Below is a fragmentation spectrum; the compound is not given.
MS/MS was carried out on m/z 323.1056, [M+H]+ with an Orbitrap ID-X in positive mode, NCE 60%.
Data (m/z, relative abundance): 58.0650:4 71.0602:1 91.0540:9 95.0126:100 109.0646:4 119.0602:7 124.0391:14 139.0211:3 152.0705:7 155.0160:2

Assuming [M+H]+, what neutral mass results? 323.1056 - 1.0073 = 322.0983 Da.
Taking C15H18N2O4S from the 37 candidates at 5 ppm (-1.3 ppm error, RDBE 8).
Going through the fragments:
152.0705 C8H10NO2+, loss of C7H9NO2S
139.0211 C7H7OS+, loss of C8H12N2O3
124.0391 C6H6NO2+, loss of C9H13NO2S
119.0602 C7H7N2+, loss of C8H12O4S
95.0126 C5H3O2+, loss of C10H16N2O2S
91.0540 C7H7+, loss of C8H12N2O4S
58.0650 C3H8N+, loss of C12H11NO4S
Candidate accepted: Cc1ccc(S(=O)(=O)NCCCNC(=O)c2ccco2)cc1, C15H18N2O4S.
